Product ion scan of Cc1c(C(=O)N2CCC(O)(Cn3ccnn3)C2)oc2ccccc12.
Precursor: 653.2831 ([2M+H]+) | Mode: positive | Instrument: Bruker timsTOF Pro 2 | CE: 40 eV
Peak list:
low abundance, up to 5%: 176.071, 228.103, 240.103
less abundant, 5 to 30%: 195.089, 299.139
abundant, over 30%: 159.045, 327.146
CCS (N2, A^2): 232.3
